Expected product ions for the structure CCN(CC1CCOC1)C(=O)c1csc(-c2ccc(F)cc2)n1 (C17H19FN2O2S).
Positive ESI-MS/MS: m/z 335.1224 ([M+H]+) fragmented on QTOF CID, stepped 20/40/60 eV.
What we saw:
mz=112.112 | y=3 | ion=C7H14N+
mz=134.040 | y=20
mz=146.040 | y=2
mz=151.002 | y=4
mz=178.012 | y=30 | ion=C9H5FNS+
mz=206.007 | y=100 | ion=C10H5FNOS+
mz=208.005 | y=6
mz=251.065 | y=2 | ion=C12H12FN2OS+
mz=263.065 | y=6 | ion=C13H12FN2OS+
mz=335.123 | y=85 | ion=C17H20FN2O2S+
